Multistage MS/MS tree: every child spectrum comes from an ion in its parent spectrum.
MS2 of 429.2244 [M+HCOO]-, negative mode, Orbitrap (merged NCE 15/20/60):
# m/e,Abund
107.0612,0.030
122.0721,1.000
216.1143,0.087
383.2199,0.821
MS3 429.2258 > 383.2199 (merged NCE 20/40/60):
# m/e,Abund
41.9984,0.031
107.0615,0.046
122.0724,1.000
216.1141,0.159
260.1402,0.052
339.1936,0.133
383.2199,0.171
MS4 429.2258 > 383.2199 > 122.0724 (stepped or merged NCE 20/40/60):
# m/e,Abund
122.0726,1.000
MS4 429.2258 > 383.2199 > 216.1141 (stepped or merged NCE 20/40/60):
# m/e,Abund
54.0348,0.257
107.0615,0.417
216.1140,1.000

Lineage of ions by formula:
C21H29N6O4- -(CH2O2)-> C20H27N6O2- -(C14H19N3O2)-> C6H8N3-
C21H29N6O4- -(CH2O2)-> C20H27N6O2- -(C8H13N3O)-> C12H14N3O-
Question: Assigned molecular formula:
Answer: C20H28N6O2
Question: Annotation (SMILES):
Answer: N1(C(=O)c2n[nH]c3c2CC(C)OC3C)CCC(n2nnc3c2CCCC3)CC1
